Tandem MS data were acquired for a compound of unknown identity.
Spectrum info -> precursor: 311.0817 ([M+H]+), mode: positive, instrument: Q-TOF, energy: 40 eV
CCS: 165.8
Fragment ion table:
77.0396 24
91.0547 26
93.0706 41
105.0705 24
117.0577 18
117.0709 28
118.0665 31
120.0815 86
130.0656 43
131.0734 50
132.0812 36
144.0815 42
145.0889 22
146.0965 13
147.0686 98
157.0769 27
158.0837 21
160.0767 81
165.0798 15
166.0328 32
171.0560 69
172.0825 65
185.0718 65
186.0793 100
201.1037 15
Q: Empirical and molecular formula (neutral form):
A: C12H14N4O4S
Q: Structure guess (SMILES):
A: Cc1cc(NS(=O)(=O)c2cnnn2C)c(C(=O)O)cc1C
